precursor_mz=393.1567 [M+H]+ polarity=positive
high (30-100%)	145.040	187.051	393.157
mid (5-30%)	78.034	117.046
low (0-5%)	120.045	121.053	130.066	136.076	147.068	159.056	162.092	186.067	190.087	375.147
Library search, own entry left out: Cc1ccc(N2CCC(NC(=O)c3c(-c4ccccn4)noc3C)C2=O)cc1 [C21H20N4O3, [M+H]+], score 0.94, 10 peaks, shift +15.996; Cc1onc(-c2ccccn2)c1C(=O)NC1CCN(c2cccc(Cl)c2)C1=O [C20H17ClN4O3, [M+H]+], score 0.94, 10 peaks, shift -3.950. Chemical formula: C21H20N4O4. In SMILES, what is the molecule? COc1ccccc1N1CCC(NC(=O)c2c(-c3ccccn3)noc2C)C1=O. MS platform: Bruker timsTOF Pro 2. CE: stepped 20/40/60 eV. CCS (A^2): 193.2.
